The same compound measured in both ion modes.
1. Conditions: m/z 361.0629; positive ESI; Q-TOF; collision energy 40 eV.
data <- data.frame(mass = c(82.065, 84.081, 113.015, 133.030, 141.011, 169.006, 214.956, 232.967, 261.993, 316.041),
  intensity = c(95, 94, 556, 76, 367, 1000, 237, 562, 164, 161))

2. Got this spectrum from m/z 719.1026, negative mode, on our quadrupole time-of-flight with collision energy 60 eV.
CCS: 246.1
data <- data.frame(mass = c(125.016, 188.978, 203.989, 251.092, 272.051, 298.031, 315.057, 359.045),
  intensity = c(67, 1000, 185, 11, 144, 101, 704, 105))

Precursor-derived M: 360.0556 from 361.0629 as [M+H]+; 360.0549 from 719.1026 as [2M-H]-.
formula	C14H17ClN2O5S
fragments	from the [M+H]+ precursor, 261.993 C9H9ClNO4S+; 232.967 C8H6ClO4S+; 214.956 C8H4ClO3S+; 169.006 C8H6ClO2+; 113.015 C6H6Cl+
smiles	Cc1c(C(=O)O)cc(Cl)cc1S(=O)(=O)N1CCC(C(N)=O)CC1
